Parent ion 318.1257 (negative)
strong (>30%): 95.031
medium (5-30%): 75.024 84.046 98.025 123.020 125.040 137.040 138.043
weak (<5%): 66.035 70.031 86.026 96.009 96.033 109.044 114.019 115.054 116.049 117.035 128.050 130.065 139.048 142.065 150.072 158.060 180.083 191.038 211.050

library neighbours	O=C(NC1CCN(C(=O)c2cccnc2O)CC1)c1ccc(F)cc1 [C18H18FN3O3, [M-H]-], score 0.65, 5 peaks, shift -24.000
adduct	[M-H]-
formula	C16H18FN3O3
smiles	Cc1noc(C)c1NC(=O)N1CCOC(c2ccccc2F)C1
instrument	Bruker timsTOF Pro 2
collision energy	40 eV
ccs	177.6
